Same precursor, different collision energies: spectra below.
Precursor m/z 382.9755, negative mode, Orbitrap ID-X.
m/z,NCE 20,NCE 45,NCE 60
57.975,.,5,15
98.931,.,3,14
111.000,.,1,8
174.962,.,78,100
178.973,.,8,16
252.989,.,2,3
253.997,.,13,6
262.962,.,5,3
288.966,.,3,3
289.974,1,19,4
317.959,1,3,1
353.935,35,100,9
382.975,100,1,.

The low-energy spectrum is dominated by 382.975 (C15H12ClN2O2S3-), the high-energy spectrum by 174.962 (C6H4ClO2S-).
ADDUCT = [M-H]-
FRAGMENTS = 353.935 C13H7ClN2O2S3-, 174.962 C6H4ClO2S-
FORMULA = C15H13ClN2O2S3
SMILES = CCSc1nc2ccc(NS(=O)(=O)c3ccccc3Cl)cc2s1
NAME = 2-CHLORO-N-[2-(ETHYLSULFANYL)-1,3-BENZOTHIAZOL-6-YL]BENZENE-1-SULFONAMIDE
